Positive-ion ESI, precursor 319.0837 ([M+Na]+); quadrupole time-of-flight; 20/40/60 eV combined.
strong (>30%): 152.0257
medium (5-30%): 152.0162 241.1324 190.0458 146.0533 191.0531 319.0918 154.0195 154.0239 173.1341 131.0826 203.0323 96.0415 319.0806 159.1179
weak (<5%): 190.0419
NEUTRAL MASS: 296.0943
PRECURSOR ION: C12H16N4NaO3S+
FRAGMENTS: 190.0458 C8H9NNaO3+, 152.0257 C4H7N3NaS+, 96.0415 C3H7NNaO+
FORMULA: C12H16N4O3S
RDBE: 7
GROUPS: methoxy, urea, furan
SMILES: CCc1nnc(NC(=O)NC(COC)c2ccco2)s1
NAME: 3-(5-ethyl-1,3,4-thiadiazol-2-yl)-1-[1-(furan-2-yl)-2-methoxyethyl]urea
